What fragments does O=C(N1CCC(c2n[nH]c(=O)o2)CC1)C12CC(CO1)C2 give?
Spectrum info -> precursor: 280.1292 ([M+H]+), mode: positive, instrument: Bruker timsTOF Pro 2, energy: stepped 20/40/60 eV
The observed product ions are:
strong (>30%): 280.1298 [C13H18N3O4+] 111.0446 [C6H7O2+] 83.0493 [C5H7O+]
medium (5-30%): 170.0930 [C7H12N3O2+]
weak (<5%): 168.0767 [C7H10N3O2+] 93.0335 [C6H5O+] 82.0650 [C5H8N+]
